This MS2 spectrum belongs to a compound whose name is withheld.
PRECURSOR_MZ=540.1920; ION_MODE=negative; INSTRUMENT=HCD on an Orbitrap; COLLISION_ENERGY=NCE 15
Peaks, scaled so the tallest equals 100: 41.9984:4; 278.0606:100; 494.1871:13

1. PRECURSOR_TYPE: [M+HCOO]-
2. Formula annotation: C25H29N5O4S
3. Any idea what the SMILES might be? O=C(NCCCN1CCCc2ccccc21)c1nnc(-c2ccc(S(=O)(=O)N3CCCC3)cc2)o1
